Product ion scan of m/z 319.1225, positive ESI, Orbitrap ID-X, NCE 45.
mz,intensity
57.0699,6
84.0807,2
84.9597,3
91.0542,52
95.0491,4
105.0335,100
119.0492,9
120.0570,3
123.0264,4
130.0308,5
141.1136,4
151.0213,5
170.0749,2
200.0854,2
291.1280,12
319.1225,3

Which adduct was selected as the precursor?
[M+H]+
What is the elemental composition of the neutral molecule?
C15H18N4O2S
Name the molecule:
4-amino-6-tert-butyl-3-[(2-oxo-2-phenylethyl)sulfanyl]-1,2,4-triazin-5(4H)-one
Top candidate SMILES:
CC(C)(C)c1nnc(SCC(=O)c2ccccc2)n(N)c1=O
